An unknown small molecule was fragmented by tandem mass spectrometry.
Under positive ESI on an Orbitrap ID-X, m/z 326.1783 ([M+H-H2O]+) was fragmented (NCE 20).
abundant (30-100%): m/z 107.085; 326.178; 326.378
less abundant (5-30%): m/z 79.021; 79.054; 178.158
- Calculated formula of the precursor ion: C17H28NO3S+
- For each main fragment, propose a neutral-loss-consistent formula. 178.158 C12H20N+, 107.085 C8H11+, 79.054 C6H7+, 79.021 C2H7OS+
- Assigned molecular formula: C17H29NO4S
- Substructures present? amide; sulfone; morpholine
- Inferred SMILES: CC(C)S(=O)(=O)CC(=O)N1CC(C)(C)OC2(CC3CCC2C3)C1
